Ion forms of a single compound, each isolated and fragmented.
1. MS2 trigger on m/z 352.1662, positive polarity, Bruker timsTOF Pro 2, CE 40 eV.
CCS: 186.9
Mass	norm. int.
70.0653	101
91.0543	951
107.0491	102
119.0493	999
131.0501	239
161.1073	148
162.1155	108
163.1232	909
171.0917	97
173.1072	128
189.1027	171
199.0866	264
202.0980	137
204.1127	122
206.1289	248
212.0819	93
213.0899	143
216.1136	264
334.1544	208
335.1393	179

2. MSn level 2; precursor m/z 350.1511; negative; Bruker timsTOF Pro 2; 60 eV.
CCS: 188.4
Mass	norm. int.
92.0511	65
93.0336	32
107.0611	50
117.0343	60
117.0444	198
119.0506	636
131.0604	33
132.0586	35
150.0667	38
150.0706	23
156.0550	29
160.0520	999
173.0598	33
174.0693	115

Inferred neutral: 351.1589 from 352.1662 as [M+H]+, 351.1584 from 350.1511 as [M-H]-
{"formula": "C20H21N3O3", "fragments": "from the [M+H]+ precursor, 216.1136 C12H14N3O+; 199.0866 C12H11N2O+; 163.1232 C10H15N2+; 119.0493 C8H7O+; 91.0543 C7H7+", "smiles": "NC(=O)c1ccc(N2CCCC2)c(NC(=O)C2Cc3ccccc3O2)c1"}
